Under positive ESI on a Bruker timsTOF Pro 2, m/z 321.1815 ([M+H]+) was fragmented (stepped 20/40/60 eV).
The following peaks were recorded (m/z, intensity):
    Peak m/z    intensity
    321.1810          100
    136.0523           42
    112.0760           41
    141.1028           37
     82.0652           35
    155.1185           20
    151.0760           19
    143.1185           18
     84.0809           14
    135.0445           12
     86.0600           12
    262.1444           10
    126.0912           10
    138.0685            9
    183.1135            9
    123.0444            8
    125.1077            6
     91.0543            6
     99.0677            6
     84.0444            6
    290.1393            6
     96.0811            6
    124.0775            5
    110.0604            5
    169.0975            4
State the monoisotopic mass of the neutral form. 320.1736. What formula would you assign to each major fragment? 155.1185 C8H15N2O+; 141.1028 C7H13N2O+; 136.0523 C8H8O2+; 112.0760 C6H10NO+; 82.0652 C5H8N+. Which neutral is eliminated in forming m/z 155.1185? C9H10O3. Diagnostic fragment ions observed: 84.0809 = tetrahydropyridinium (piperidine type). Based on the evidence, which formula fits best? C17H24N2O4. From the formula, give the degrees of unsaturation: 7. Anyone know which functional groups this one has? amide; methoxy; benzene ring; piperidine. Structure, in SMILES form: CNC(=O)C1CCN(C(=O)COc2ccc(C)cc2OC)CC1. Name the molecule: 1-[2-(2-methoxy-4-methylphenoxy)acetyl]-N-methylpiperidine-4-carboxamide.
